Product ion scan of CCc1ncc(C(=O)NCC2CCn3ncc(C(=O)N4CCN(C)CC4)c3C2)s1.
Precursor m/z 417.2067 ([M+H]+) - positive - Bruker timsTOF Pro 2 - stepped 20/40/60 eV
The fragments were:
dominant [>30%]: m/z 161.0715 [C9H9N2O+] 317.1068 [C15H17N4O2S+] 417.2068 [C20H29N6O2S+]
intermediate [5-30%]: m/z 112.0219 [C5H6NS+] 140.0169 [C6H6NOS+] 204.0772 [C10H10N3O2+] 216.0589 244.0548 [C12H10N3OS+] 271.0656 [C13H11N4OS+] 299.0958 [C15H15N4OS+] 319.1048
minor [<5%]: m/z 188.0292
CCS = 198.3
